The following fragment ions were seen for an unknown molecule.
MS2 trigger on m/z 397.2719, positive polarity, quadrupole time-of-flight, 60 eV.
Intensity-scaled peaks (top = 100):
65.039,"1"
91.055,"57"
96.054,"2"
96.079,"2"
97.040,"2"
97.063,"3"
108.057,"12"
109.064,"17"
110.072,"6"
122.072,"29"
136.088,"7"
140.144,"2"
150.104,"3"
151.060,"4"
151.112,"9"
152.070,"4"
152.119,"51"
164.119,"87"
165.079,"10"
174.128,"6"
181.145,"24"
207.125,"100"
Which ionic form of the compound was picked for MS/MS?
[M+H]+
Determine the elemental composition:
C22H32N6O
Which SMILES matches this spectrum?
O=C(NCCc1nnc2n1CCCCC2)NC1CCN(Cc2ccccc2)CC1
